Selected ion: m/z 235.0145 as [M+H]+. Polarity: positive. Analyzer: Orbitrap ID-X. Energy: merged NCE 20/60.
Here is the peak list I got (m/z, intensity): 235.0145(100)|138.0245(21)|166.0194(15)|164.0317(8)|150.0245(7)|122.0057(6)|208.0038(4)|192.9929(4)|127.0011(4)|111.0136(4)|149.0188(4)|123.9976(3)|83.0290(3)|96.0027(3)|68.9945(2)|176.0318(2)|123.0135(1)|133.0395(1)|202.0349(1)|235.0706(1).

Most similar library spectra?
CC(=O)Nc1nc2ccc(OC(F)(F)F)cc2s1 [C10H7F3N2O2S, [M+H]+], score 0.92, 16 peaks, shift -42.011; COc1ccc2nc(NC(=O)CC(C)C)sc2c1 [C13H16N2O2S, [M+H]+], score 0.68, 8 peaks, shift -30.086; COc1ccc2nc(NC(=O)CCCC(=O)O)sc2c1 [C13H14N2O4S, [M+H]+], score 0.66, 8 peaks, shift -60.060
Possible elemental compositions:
C6H8ClN4O2P (-0.5 ppm), C8H5F3N2OS (-1.0 ppm), C6H7F4O3P (+1.4 ppm), C10H9ClF2S (-4.0 ppm); 13 CHNOPSFCl formulas within 5 ppm
What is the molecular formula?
C8H5F3N2OS
Which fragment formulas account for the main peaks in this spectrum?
166.0194 C7H6N2OS+; 150.0245 C7H6N2S+; 138.0245 C6H6N2S+; 122.0057 C6H4NS+
Which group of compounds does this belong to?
Organoheterocyclic compounds / Benzothiazoles
Best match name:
riluzole
What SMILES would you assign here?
Nc1nc2ccc(OC(F)(F)F)cc2s1
